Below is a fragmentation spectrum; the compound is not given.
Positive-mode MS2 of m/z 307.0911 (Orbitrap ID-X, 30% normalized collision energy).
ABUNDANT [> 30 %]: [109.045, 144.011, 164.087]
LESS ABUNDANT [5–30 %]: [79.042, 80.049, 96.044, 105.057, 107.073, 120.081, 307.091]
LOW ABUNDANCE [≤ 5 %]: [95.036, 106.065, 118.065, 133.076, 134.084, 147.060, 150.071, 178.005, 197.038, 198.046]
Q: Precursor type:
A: [M+H]+
Q: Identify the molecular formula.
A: C15H15FN2O2S
Q: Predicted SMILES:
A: C1(N(Cc2ccc(F)cc2)S(=O)(=O)c2cccnc2)CC1
